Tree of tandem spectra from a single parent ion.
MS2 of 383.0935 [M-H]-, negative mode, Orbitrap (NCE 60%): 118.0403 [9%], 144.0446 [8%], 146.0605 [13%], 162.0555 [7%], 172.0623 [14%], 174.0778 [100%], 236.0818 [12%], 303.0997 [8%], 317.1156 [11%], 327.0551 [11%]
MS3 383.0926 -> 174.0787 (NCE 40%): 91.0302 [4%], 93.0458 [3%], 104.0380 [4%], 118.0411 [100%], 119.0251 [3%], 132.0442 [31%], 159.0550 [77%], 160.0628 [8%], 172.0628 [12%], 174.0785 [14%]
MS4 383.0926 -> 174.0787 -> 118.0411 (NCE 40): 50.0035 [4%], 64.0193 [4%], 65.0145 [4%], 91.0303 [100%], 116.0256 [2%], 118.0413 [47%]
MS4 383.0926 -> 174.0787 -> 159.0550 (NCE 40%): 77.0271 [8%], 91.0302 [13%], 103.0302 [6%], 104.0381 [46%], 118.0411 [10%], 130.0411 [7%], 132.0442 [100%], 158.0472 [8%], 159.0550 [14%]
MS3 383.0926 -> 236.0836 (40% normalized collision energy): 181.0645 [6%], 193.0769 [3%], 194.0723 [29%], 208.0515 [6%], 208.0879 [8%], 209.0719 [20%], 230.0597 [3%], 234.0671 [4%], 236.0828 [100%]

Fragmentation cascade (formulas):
C17H15N6O3S- -(C9H7NO3S)-> C8H8N5- -(C2H4N2)-> C6H4N3-
C17H15N6O3S- -(C9H7NO3S)-> C8H8N5- -(CH3)-> C7H5N5-
{"formula": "C17H16N6O3S", "smiles": "Cn1cnnc1-c1cncc(NS(=O)(=O)c2ccc3c(c2)CCC(=O)N3)c1"}
